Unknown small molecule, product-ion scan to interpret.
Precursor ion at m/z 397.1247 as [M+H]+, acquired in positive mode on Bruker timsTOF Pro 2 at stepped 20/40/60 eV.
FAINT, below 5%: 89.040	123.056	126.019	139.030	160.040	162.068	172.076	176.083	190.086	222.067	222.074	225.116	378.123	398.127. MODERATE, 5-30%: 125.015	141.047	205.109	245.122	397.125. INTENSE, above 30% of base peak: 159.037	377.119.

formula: C18H19ClF2N4O2
groups: amide, benzene ring, piperazine, pyrazole, aryl chloride
smiles: Cn1cc(C(=O)N2CCN(C(=O)Cc3ccc(Cl)cc3)CC2)c(C(F)F)n1
